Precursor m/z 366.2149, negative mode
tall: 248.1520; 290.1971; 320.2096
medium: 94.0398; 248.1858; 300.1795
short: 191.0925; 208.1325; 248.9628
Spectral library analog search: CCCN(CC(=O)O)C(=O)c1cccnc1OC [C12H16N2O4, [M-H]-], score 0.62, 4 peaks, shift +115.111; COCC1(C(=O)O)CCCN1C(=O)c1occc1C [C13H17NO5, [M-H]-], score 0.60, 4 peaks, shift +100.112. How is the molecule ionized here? [M+HCOO]-. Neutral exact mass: 321.2165. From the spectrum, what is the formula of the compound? C16H27N5O2. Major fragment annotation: 320.2096 C16H26N5O2-, 290.1971 C15H24N5O-, 248.1520 C12H18N5O-. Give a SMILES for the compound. CCC(CO)Nc1cc(N2CCCC(CNC(C)=O)C2)ncn1. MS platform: Bruker timsTOF Pro 2. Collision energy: 40 eV. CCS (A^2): 190.4.
